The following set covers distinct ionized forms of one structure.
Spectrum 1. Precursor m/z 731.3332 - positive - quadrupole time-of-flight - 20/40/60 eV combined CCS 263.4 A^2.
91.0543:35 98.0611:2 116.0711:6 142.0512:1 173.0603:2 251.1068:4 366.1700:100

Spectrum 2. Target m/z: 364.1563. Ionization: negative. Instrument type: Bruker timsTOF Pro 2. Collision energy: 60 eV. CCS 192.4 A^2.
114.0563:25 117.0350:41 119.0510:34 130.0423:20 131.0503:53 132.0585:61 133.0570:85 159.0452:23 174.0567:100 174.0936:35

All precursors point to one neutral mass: 365.1630 from 731.3332 as [2M+H]+, 365.1636 from 364.1563 as [M-H]-.
Formula: C22H23NO4
Fragments: from the [2M+H]+ precursor, 366.1700 C22H24NO4+, 251.1068 C17H15O2+, 116.0711 C5H10NO2+, 91.0543 C7H7+
Smiles: O=C(O)C1CCN(C(=O)C2CC2c2ccc(OCc3ccccc3)cc2)C1
